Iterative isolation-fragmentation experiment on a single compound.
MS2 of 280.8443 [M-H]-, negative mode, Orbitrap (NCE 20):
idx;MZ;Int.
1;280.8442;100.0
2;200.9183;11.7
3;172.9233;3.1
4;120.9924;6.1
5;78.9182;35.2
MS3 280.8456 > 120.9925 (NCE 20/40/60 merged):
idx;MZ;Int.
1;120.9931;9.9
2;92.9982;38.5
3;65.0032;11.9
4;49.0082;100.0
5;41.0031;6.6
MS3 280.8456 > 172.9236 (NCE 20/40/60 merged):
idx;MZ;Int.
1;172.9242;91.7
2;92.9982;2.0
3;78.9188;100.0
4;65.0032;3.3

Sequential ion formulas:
C6H3Br2O3- -(Br2H2)-> C6HO3-
C6H3Br2O3- -(CHBrO)-> C5H2BrO2-
Formula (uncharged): C6H4Br2O3. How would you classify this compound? Benzenoids / Phenols. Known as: 2,4-dibromobenzene-1,3,5-triol. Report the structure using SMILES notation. Brc1c(O)cc(O)c(Br)c1O.
